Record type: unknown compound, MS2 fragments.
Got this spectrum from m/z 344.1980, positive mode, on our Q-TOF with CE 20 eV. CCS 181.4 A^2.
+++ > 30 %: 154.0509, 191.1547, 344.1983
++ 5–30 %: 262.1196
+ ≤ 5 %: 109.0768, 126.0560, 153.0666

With [M+H]+ as the ion type, we get M = 344.1980 - 1.0073 = 343.1907.
Exam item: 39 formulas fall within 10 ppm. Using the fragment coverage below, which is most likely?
C12H25N9OS +1.3 ppm, 100%
C17H30NO4P -1.5 ppm, 100%
C19H25N3O3 +3.3 ppm, 100%
C14H26ClN7O +5.8 ppm, 100%
C13H26N7O2P +6.3 ppm, 100%
Candidate C19H25N3O3 preferred (+3.3 ppm, RDBE 9); candidates such as C12H25N9OS achieve the same coverage only with more heteroatom kinds.
Explained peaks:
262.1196 C13H16N3O3+, loss of C6H10
191.1547 C12H19N2+, loss of C7H7NO3
154.0509 C7H8NO3+, loss of C12H18N2
153.0666 C7H9N2O2+, loss of C12H17NO
109.0768 C6H9N2+, loss of C13H17NO3
Identified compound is N-cyclohexyl-3-(2,5-dioxopyrrolidin-1-yl)-N-(5-methylpyridin-2-yl)propanamide; C19H25N3O3; Cc1ccc(N(C(=O)CCN2C(=O)CCC2=O)C2CCCCC2)nc1
